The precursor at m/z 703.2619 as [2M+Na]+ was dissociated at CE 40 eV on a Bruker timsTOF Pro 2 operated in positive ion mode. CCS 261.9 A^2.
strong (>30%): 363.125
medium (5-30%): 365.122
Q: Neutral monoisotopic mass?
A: 340.1358
Q: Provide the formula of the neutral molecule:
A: C18H20N4OS
Q: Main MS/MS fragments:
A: 363.125 C18H20N4NaOS+
